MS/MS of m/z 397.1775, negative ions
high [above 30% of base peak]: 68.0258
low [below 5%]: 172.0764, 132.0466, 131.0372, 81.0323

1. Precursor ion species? [M-H]-
2. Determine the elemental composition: C23H22N6O
3. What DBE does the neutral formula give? 16
4. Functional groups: amide; benzene ring; imidazole
5. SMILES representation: O=C(Nc1ccccc1Cn1cncn1)C1CCn2c(cnc2-c2ccccc2)C1
6. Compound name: 3-phenyl-N-{2-[(1H-1,2,4-triazol-1-yl)methyl]phenyl}-5H,6H,7H,8H-imidazo[1,5-a]pyridine-7-carboxamide
7. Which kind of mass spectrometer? Bruker timsTOF Pro 2
8. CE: 60 eV
9. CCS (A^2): 201.5
